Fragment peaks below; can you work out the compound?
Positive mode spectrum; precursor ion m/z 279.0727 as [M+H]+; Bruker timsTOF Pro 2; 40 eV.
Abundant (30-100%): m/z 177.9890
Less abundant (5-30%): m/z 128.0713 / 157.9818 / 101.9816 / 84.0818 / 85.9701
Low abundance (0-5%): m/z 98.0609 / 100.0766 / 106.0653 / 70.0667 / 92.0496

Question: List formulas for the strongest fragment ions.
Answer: 177.9890 C4H2F2N3OS+, 157.9818 C4HFN3OS+, 128.0713 C6H10NO2+, 84.0818 C5H10N+
Question: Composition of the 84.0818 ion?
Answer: C5H10N+
Question: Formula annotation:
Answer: C9H12F2N4O2S
Question: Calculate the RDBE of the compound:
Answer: 5
Question: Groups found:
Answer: alcohol; urea
Question: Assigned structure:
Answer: CCC1(O)CN(C(=O)Nc2nnc(C(F)F)s2)C1
